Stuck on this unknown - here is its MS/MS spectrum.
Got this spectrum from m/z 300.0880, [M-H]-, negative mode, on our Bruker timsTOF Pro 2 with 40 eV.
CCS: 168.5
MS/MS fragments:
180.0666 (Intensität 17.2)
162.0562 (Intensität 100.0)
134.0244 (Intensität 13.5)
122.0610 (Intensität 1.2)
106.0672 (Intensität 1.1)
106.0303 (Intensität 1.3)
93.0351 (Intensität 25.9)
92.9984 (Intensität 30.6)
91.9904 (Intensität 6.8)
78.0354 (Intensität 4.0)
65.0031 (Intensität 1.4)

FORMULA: C16H15NO5
GROUPS: carboxylic acid, amide, benzene ring, pyrrolidine, furan
SMILES: c1(Oc2ccccc2)ccc(C(=O)N2CCCC2C(=O)O)o1
